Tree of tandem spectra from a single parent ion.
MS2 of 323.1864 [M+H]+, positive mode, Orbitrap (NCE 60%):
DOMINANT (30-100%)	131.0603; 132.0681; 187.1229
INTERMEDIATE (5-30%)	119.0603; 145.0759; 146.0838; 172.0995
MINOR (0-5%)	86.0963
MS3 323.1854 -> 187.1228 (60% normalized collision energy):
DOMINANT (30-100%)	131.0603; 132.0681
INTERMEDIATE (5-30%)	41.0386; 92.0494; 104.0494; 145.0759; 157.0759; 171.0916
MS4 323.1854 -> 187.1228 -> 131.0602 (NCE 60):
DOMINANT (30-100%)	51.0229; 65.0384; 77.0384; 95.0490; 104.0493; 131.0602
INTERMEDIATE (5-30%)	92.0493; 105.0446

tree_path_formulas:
C19H23N4O+ -(C7H8N2O)-> C12H15N2+ -(C4H8)-> C8H7N2+
{"formula": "C19H22N4O", "smiles": "c1cccc2[nH]c(C(NC(=O)Nc3ccccc3)C(C)CC)nc12"}
